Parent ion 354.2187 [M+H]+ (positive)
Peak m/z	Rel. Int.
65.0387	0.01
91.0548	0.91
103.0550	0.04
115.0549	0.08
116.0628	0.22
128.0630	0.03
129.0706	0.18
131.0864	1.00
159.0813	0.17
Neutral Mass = 353.2103
Formula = C21H27N3O2
Fragments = 159.0813 C11H11O+; 131.0864 C10H11+; 129.0706 C10H9+; 128.0630 C10H8+; 116.0628 C9H8+; 115.0549 C9H7+; 103.0550 C8H7+; 91.0548 C7H7+
Smiles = CC(C)c1nc(C2CCCN(C(=O)c3cccc4c3CCCC4)C2)no1
Instrument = Bruker timsTOF Pro 2
Collision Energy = 60 eV
Ccs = 185.2
